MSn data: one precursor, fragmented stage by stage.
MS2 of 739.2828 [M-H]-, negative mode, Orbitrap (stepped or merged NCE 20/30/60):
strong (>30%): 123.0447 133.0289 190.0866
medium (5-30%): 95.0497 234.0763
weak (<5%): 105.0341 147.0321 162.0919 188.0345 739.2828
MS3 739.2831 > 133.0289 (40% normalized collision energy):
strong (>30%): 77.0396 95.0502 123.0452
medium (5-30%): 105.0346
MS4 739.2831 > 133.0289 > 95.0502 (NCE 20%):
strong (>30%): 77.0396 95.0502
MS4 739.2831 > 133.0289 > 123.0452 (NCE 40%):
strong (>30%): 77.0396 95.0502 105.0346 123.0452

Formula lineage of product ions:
C37H47N4O8S2- -(C29H42N4O6S2)-> C8H5O2-
Composition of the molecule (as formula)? C37H48N4O8S2. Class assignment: Carboxylic acids and derivatives / Amino acids, peptides, and analogues. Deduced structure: CCCCC1(CCCC)CN(c2ccccc2)c2cc(SC)c(OCC(=O)NC(C(=O)NC(CC)C(=O)O)c3ccc(O)cc3)cc2S(=O)(=O)N1. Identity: Odevixibat.
